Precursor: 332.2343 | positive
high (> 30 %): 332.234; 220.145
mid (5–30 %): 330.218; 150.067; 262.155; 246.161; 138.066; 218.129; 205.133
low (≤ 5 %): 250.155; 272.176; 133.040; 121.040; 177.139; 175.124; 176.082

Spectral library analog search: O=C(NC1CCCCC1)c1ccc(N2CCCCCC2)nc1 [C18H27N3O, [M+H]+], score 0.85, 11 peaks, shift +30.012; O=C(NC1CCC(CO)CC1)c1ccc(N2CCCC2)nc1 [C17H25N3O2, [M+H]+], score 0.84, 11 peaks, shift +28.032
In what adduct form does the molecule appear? [M+H]+
Possible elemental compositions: C19H29N3O2 (+3.2 ppm), C9H27F2N9O2 (+4.4 ppm), C24H29N (-9.0 ppm); 13 CHNOPSFCl formulas within 10 ppm
Suggest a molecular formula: C19H29N3O2
Functional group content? amide; pyridine; piperidine
Annotated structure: CC1CCCN(c2cc(C(=O)NC3CC(C)OC(C)C3)ccn2)C1
Instrument: Bruker timsTOF Pro 2
Which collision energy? 40 eV
CCS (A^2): 196.0
